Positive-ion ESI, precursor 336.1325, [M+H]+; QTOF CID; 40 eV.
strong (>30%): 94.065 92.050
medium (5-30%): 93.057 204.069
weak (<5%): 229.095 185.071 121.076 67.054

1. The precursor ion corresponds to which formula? C17H17F3N3O+
2. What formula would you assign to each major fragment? 229.095 C11H12F3N2+, 204.069 C11H9FN2O+, 94.065 C6H8N+, 93.057 C6H7N+, 92.050 C6H6N+
3. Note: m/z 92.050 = C6H6N+
4. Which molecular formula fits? C17H16F3N3O
5. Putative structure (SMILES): c1ncccc1CN1CCNC(=O)C1c1ccccc1C(F)(F)F
6. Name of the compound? 4-[(pyridin-3-yl)methyl]-3-[2-(trifluoromethyl)phenyl]piperazin-2-one
